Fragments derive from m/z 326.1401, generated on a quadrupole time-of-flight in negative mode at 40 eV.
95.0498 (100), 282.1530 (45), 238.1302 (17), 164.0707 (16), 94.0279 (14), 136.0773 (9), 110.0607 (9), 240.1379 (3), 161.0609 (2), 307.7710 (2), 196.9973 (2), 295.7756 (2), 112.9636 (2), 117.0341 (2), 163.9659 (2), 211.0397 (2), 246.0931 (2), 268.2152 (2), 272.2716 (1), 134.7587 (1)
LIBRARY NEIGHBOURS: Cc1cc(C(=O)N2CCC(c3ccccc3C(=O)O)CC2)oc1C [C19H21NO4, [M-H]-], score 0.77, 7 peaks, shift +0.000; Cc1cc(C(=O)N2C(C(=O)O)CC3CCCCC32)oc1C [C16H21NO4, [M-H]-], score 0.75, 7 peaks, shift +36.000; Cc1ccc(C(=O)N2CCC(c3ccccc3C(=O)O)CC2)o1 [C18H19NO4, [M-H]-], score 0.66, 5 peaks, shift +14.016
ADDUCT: [M-H]-
NEUTRAL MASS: 327.1471
CANDIDATE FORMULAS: C19H21NO4 (+1.0 ppm), C9H19F2N7O4 (+2.2 ppm), C14H21F4NO3 (+5.0 ppm), C14H30ClNOS2 (+5.0 ppm), C20H22FNS (+5.1 ppm); 40 CHNOPSFCl formulas within 10 ppm
FORMULA: C19H21NO4
FRAGMENTS: 164.0707 C9H10NO2-; 136.0773 C8H10NO-; 110.0607 C6H8NO-; 95.0498 C6H7O-; 94.0279 C5H4NO-
SMILES: c1(C(=O)N2CCC(C(=O)O)(c3ccccc3)CC2)cc(C)c(C)o1
